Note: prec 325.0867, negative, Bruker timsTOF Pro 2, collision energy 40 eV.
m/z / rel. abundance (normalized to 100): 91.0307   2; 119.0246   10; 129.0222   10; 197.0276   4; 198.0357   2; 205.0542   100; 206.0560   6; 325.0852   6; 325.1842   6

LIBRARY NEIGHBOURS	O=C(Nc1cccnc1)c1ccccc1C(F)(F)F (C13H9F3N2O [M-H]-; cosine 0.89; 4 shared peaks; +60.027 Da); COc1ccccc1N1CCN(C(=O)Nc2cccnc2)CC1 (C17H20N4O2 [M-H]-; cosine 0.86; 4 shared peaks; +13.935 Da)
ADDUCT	[M-H]-
NEUTRAL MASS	326.0934
CANDIDATE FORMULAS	C17H15ClN4O (+1.6 ppm), C15H20ClN2O2P (-3.4 ppm), C20H13F3O (+6.5 ppm), C10H18N2O10 (-6.6 ppm); 77 CHNOPSFCl formulas within 10 ppm
FORMULA	C17H15ClN4O
PRECURSOR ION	C17H14ClN4O-
FRAGMENTS	205.0542 C11H10ClN2-, 129.0222 C5H6ClN2-, 119.0246 C6H3N2O-
SMILES	c1(C)c(Cl)c(C)nn1-c1ccc(C(=O)Nc2ccccn2)cc1
NAME	4-(4-chloro-3,5-dimethyl-1H-pyrazol-1-yl)-N-(pyridin-2-yl)benzamide
